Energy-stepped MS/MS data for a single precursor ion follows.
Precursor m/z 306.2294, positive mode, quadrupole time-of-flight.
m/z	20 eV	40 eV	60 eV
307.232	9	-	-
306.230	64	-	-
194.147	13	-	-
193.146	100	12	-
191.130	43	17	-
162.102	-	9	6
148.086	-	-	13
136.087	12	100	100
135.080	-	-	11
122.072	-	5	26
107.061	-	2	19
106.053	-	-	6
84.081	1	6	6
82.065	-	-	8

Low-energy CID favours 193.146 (C10H17N4+), whereas high-energy CID favours 136.087 (C7H10N3+).
In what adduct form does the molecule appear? [M+H]+. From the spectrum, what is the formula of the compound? C16H27N5O. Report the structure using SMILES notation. CN1CCN(c2ncc(CNC3CCC(O)CC3)cn2)CC1.
